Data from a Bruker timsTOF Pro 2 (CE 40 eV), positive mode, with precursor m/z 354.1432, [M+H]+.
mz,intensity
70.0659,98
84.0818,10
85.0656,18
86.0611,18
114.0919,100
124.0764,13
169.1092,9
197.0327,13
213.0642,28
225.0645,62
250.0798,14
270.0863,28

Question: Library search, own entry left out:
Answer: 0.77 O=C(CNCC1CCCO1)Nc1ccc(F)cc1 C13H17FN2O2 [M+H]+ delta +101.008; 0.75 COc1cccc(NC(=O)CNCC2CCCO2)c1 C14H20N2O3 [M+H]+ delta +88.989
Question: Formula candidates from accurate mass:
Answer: C10H18F3N9S (+0.4 ppm), C17H18F3N3O2 (+2.3 ppm), C12H24F4NO4P (-5.6 ppm); 68 CHNOPSFCl formulas within 10 ppm
Question: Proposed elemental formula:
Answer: C17H18F3N3O2
Question: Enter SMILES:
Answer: C(#N)c1ccc(NC2CCN(C3CCOCC3)C2=O)cc1C(F)(F)F
